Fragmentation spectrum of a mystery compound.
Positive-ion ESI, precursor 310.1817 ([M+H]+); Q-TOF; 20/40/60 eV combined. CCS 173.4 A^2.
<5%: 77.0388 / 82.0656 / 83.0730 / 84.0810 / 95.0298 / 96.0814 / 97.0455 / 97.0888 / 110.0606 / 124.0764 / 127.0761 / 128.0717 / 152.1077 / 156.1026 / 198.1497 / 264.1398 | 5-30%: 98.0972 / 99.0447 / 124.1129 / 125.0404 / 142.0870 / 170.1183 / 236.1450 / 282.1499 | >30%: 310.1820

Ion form [M+H]+; neutral M computed as 310.1817 - 1.0073 = 309.1744.
Tolerance 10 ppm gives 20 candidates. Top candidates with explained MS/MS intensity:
C17H24FNO3 +1.3 ppm, 100%
C11H25FN5O2P +4.6 ppm, 93%
C10H21F2N7O2 +6.3 ppm, 93%
Selected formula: C17H24FNO3 (error +1.3 ppm, RDBE 6).
Working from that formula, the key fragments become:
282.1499 C15H21FNO3+, loss of ethylene (C2H4)
170.1183 C9H16NO2+, loss of C8H9FO
142.0870 C7H12NO2+, loss of C10H13FO
99.0447 C5H7O2+, loss of C12H18FNO
98.0972 C6H12N+, loss of C11H13FO3
Matched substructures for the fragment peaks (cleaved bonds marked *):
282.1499 *OC(=O)C1CCCN(CCCOc2ccccc2F)C1
170.1183 *CN1CCCC(C(=O)OCC)C1
98.0972 *CN1CCCC(*)C1
These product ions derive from CCOC(=O)C1CCCN(CCCOc2ccccc2F)C1, molecular formula C17H24FNO3.
